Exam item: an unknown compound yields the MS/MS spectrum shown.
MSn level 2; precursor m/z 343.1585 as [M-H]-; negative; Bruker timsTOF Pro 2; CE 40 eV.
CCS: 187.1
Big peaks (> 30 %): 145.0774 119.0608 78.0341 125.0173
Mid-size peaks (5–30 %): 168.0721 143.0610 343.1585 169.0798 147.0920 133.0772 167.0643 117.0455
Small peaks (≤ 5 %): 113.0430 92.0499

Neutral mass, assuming [M-H]-: 343.1585 + 1.0073 = 344.1658 Da.
Taking C18H24N4OS from the 54 candidates at 10 ppm (-3.8 ppm error, RDBE 9).
Top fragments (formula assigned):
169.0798 C8H13N2S-, loss of C10H10N2O
168.0721 C8H12N2S-, loss of C10H11N2O
147.0920 C9H11N2-, loss of C9H12N2OS
145.0774 C9H9N2-, loss of C9H14N2OS
143.0610 C9H7N2-, loss of C9H16N2OS
133.0772 C8H9N2-, loss of C10H14N2OS
125.0173 C5H5N2S-, loss of C13H18N2O
119.0608 C7H7N2-, loss of C11H16N2OS
78.0341 C5H4N-, loss of C13H19N3OS
Fragmentation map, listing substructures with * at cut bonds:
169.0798 *Nc1sc(C)nc1CC(C)C
168.0721 *Nc1sc(C)nc1CC(C)C
147.0920 *N1CCCC1c1ccncc1
145.0774 *N1CCCC1c1ccncc1
Confirmed: c1(NC(=O)N2CCCC2c2ccncc2)sc(C)nc1CC(C)C (C18H24N4OS).
